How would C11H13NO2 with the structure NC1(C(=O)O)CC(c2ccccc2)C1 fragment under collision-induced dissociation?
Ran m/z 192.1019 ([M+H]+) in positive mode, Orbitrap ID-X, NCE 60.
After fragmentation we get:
Product m/z|int
128.062|1.00
42.034|0.67
129.070|0.44
91.054|0.20
145.065|0.18
127.054|0.07
103.054|0.05
